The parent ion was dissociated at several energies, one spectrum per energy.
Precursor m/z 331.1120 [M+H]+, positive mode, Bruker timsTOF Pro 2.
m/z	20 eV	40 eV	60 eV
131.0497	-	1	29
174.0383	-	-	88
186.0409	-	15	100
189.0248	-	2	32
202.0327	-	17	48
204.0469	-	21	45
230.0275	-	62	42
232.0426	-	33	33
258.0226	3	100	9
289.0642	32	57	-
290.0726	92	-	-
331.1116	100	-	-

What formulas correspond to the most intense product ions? 290.0726 C14H14N2O3S+; 289.0642 C14H13N2O3S+; 258.0226 C13H8NO3S+; 232.0426 C12H10NO2S+; 230.0275 C12H8NO2S+; 204.0469 C11H10NOS+; 202.0327 C11H8NOS+; 131.0497 C9H7O+. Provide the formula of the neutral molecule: C17H18N2O3S. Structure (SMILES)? C=CCOc1ccc(C=Cc2ncc(C(=O)NC)s2)cc1OC. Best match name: 2-{2-[3-methoxy-4-(prop-2-en-1-yloxy)phenyl]ethenyl}-N-methyl-1,3-thiazole-5-carboxamide.
